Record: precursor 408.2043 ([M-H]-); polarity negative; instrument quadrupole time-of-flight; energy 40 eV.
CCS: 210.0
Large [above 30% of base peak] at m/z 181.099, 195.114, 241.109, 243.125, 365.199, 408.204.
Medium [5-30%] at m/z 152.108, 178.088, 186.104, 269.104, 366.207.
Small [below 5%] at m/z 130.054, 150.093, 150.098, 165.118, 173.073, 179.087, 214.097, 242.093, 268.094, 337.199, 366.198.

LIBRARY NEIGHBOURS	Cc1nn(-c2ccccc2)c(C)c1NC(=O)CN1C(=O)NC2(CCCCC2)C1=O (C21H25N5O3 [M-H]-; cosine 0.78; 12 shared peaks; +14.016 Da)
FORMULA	C22H27N5O3
SMILES	C(C(=O)Nc1c(C)nn(-c2ccccc2)c1C)N1C(=O)NC2(CCCCCC2)C1=O
